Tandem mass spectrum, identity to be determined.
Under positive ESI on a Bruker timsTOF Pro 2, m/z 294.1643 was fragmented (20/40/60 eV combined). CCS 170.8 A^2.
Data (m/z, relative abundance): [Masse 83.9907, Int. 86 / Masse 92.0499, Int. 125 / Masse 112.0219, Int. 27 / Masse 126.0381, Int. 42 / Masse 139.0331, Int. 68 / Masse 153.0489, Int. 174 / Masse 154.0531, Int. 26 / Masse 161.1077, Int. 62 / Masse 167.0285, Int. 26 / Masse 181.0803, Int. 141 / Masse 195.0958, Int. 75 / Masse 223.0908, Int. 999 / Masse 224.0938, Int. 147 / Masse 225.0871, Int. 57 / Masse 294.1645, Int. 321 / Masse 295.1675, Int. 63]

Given [M+H]+, one obtains M = 294.1643 - 1.0073 = 293.1570 Da.
Candidates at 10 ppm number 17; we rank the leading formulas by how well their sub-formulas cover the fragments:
C15H23N3OS +2.9 ppm, 86%
C14H25ClFNO2 +4.2 ppm, 69%
C13H25FNO3P +4.8 ppm, 69%
C12H21F2N3O3 +6.6 ppm, 47%
C8H20FN9S +8.1 ppm, 38%
The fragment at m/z 83.9907 argues against C14H25ClFNO2, since only C15H23N3OS gives a fit, namely C3H2NS+.
C15H23N3OS (+2.9 ppm, RDBE 6) gives the best fit to the product ions.
Main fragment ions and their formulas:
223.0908 C11H15N2OS+, loss of C4H9N
195.0958 C10H15N2S+, loss of C5H9NO
181.0803 C9H13N2S+, loss of C6H11NO
153.0489 C7H9N2S+, loss of C8H15NO
139.0331 C6H7N2S+, loss of C9H17NO
92.0499 C6H6N+, loss of C9H18N2OS
83.9907 C3H2NS+, loss of C12H22N2O
Which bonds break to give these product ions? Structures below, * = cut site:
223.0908 *C(=O)CSc1ncc(C(C)C)n1C1CC1
195.0958 *CSc1ncc(C(C)C)n1C1CC1
181.0803 *Sc1ncc(C(C)C)n1C1CC1
It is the C15H23N3OS compound drawn as CC(C)c1cnc(SCC(=O)N(C)C2CC2)n1C1CC1.
